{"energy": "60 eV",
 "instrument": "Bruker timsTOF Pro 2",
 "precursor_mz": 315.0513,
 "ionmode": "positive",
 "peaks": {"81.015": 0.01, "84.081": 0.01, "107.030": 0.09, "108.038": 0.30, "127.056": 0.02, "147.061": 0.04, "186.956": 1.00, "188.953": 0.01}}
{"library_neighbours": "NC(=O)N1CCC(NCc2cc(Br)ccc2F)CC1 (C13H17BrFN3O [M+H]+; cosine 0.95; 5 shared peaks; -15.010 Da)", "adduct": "[M+H]+", "formula": "C13H16BrFN2O", "precursor_ion": "C13H17BrFN2O+", "smiles": "O=C(CNCC1CC1)NCc1cc(F)cc(Br)c1"}
